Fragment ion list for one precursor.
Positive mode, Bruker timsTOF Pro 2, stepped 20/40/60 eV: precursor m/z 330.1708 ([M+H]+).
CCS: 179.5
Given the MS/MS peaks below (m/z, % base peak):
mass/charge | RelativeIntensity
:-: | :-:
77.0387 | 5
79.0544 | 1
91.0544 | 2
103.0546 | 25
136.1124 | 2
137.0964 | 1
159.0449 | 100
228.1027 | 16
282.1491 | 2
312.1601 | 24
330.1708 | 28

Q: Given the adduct [M+H]+, what is the neutral mass? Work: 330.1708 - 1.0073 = 329.1635 Da.
Candidates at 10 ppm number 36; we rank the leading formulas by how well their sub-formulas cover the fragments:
C19H23NO4 +2.5 ppm, 100%
C11H25ClFN5O3 +1.6 ppm, 80%
C10H25FN5O4P +2.1 ppm, 80%
C10H22F3N7S +7.8 ppm, 58%
In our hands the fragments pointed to C19H23NO4: +2.5 ppm, RDBE 9.
Which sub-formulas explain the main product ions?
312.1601 C19H22NO3+, loss of water (H2O)
228.1027 C14H14NO2+, loss of C5H10O2
159.0449 C10H7O2+, loss of C9H17NO2
103.0546 C8H7+, loss of C11H17NO4
77.0387 C6H5+, loss of C13H19NO4; phenyl
For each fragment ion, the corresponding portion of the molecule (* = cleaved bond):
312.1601 *C1CCOCC1C1CCCN1C(=O)c1cc2cc(C)ccc2o1
228.1027 *C1CCCN1C(=O)c1cc2cc(C)ccc2o1
159.0449 *C(=O)c1cc2cc(C)ccc2o1
Output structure Cc1ccc2oc(C(=O)N3CCCC3C3COCCC3O)cc2c1, formula C19H23NO4.
